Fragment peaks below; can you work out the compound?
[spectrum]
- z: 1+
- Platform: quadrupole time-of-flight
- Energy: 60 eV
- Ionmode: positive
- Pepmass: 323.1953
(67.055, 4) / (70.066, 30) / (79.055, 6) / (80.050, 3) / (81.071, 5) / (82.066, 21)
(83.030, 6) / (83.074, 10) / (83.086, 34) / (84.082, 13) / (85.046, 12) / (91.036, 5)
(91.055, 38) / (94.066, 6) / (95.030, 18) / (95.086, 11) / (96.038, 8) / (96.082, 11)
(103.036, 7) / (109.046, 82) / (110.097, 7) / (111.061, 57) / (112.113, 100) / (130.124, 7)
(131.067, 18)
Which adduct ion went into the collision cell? [M+H]+. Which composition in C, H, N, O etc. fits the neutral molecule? C15H25F3N2O2. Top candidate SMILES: CC(O)C1CCN(C(=O)NC(C2CCCC2)C(F)(F)F)CC1. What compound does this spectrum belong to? N-(1-cyclopentyl-2,2,2-trifluoroethyl)-4-(1-hydroxyethyl)piperidine-1-carboxamide.
